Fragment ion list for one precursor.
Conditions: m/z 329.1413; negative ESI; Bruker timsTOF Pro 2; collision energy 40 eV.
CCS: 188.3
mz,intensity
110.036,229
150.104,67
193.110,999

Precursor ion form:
[M-H]-
Write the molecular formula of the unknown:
C17H19FN4O2
Suggested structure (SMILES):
NC(=O)c1cn[nH]c1C1CCCCN1C(=O)Cc1ccccc1F
